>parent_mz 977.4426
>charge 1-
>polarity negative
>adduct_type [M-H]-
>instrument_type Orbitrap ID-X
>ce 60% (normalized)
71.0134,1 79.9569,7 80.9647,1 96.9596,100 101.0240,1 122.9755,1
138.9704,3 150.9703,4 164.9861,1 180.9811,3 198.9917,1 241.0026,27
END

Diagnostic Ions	96.9596 = hydrogen sulfate, 79.9569 = SO3 radical anion
Formula	C46H74O20S
Rdbe	10
Np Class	Terpenoids > Triterpenoids
Smiles	CC(C)=CC1COC23CC4(CO2)C(CCC2C5(C)CCC(OC6OCC(O)C(OC7OC(COS(=O)(=O)O)C(O)C(O)C7O)C6OC6OC(CO)C(O)C6O)C(C)(C)C5CCC24C)C3C1(C)O
Name	Bacopaside I
